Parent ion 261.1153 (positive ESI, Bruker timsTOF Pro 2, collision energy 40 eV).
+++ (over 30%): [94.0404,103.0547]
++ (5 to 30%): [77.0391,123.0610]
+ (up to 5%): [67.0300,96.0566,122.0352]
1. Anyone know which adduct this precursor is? [M+H]+
2. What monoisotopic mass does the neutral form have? 260.1073
3. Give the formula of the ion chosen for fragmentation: C13H14FN4O+
4. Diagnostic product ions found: 77.0391 = phenyl
5. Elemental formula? C13H13FN4O
6. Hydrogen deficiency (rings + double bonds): 9
7. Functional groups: amide, aniline nitrogen, benzene ring, aryl fluoride
8. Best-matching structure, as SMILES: c1(C(=O)NCCc2cccc(F)c2)nccnc1N
9. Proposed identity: 3-amino-N-[2-(3-fluorophenyl)ethyl]pyrazine-2-carboxamide
